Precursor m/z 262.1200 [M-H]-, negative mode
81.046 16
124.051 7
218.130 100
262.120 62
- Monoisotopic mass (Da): 263.1270
- State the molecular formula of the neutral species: C13H17N3O3
- Fragment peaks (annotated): 218.130 C12H16N3O-; 124.051 C5H6N3O-; 81.046 C4H5N2-
- Degrees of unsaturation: 7
- Structural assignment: Cn1cncc1C(=O)N1CC(C(=O)O)C(C2CC2)C1
- Instrument: Bruker timsTOF Pro 2
- Which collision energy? 20 eV
- Collision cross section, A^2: 163.2
